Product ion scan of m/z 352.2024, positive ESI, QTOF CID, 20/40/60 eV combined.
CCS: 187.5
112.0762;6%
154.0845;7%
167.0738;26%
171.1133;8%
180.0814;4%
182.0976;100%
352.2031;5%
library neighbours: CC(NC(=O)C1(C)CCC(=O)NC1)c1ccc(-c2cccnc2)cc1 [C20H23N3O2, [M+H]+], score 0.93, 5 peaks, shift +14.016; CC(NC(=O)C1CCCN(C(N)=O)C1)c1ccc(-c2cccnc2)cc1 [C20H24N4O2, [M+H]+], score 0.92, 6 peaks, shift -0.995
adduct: [M+H]+
candidate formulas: C21H25N3O2 (+1.3 ppm), C13H29N5O4S (+3.1 ppm), C14H30FN5S2 (+7.0 ppm), C17H31ClFNO3 (-7.2 ppm); 32 CHNOPSFCl formulas within 10 ppm
formula: C21H25N3O2
smiles: CC(=O)N1CCCC(C(=O)NC(C)c2ccc(-c3cccnc3)cc2)C1
